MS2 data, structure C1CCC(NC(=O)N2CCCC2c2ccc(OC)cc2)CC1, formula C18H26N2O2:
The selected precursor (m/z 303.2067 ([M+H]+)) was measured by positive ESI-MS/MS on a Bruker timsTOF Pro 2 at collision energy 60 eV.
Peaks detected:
strong [> 30 %]: 121.0656 91.0550 146.0733 131.0498 70.0664 103.0551 128.0628 129.0700. medium [5–30 %]: 115.0551 77.0392 130.0775 161.0970 117.0706 107.0498 116.0624 105.0705 145.0658 127.0550 144.0576.
Collision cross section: 175.9
